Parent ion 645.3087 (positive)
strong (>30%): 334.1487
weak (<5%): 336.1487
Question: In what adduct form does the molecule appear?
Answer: [2M+Na]+
Question: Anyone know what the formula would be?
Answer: C13H21N5O4
Question: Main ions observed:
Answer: 334.1487 C13H21N5NaO4+
Question: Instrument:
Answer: Bruker timsTOF Pro 2
Question: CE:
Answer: 20 eV
Question: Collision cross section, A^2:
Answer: 240.9
